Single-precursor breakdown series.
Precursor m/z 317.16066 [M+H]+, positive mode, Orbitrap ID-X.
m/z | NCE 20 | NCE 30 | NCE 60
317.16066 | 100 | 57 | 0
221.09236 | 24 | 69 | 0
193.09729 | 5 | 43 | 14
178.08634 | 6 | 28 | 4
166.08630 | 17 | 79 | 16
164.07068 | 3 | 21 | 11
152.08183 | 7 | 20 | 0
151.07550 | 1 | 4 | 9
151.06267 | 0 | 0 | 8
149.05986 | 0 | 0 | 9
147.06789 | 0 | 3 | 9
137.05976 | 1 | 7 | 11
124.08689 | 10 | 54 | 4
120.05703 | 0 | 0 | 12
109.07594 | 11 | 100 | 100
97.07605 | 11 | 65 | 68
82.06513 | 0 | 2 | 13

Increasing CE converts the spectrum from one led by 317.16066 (C16H21N4O3+) to one led by 109.07594 (C6H9N2+).
Q: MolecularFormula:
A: C16H20N4O3
Q: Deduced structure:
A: COc1ccc(C=NNC(=O)Cn2nc(C)cc2C)c(OC)c1
